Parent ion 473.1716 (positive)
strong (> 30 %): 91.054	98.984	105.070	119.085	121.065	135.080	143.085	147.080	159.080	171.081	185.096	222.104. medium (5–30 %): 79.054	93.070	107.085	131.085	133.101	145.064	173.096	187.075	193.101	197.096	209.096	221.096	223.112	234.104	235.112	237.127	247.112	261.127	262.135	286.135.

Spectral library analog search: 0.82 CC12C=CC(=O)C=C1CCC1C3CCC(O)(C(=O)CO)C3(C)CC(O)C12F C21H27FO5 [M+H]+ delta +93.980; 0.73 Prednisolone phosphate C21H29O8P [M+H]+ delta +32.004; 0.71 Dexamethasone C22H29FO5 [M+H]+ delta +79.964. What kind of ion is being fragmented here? [M+H]+. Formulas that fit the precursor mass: C23H21ClN10 (+0.9 ppm), C16H30Cl2F4N4O3 (+2.6 ppm), C12H28F4N8O3S2 (-4.0 ppm), C22H30FO8P (-4.0 ppm); 159 CHNOPSFCl formulas within 5 ppm. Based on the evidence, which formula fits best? C22H30FO8P. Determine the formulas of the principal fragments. 171.081 C12H11O+, 159.080 C11H11O+, 147.080 C10H11O+, 121.065 C8H9O+, 98.984 H4O4P+. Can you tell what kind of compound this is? Steroids and steroid derivatives / Pregnane steroids. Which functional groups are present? ketone, alcohol, phosphate, steroid-type tetracycle. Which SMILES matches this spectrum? CC1CC2C3CCC4=CC(=O)C=CC4(C)C3(F)C(O)CC2(C)C1(O)C(=O)COP(=O)(O)O. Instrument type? Orbitrap ID-X. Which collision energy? NCE 60.
